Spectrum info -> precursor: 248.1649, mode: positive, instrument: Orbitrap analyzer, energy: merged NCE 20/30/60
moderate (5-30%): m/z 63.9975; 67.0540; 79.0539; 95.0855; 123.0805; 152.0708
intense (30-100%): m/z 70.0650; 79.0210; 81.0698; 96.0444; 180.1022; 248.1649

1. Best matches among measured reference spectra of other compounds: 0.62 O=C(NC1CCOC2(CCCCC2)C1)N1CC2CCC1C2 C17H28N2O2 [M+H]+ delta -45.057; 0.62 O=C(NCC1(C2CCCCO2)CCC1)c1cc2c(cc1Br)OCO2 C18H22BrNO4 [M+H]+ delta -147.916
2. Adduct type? [M+H-2H2O]+
3. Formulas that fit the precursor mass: C15H25NO4 (+1.4 ppm), C13H27F2NOS (+2.2 ppm), C12H26FNO5 (-2.6 ppm), C16H21N5 (-3.3 ppm), C10H26ClN5O2 (+4.4 ppm); 6 CHNOPSFCl formulas within 5 ppm
4. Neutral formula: C15H25NO4
5. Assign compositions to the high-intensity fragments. 180.1022 C10H14NO2+; 96.0444 C5H6NO+; 70.0650 C4H8N+
6. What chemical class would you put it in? Organooxygen compounds / Carbonyl compounds
7. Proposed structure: CC(C(=O)CCCCC(O)C(C)O)C(=O)N1C=CCC1
